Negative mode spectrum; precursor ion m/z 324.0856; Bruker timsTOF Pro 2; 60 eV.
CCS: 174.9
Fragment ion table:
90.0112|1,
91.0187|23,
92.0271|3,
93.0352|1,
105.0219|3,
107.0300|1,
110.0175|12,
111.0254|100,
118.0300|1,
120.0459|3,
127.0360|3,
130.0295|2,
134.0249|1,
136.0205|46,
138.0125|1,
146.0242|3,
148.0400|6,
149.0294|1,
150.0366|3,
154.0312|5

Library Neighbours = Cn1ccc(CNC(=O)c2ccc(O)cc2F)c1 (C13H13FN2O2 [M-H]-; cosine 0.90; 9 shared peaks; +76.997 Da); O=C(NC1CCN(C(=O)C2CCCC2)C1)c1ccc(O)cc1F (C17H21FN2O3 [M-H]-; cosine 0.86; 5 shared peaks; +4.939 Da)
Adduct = [M-H]-
Candidate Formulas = C16H14F3NO3 (+0.9 ppm), C18H15NO5 (-6.6 ppm), C11H15N7O3S (-8.7 ppm), C12H10F3N7O (+9.2 ppm); 63 CHNOPSFCl formulas within 10 ppm
Formula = C16H14F3NO3
Rdbe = 9
Smiles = O=C(NCC(O)Cc1ccc(F)cc1F)c1ccc(O)cc1F
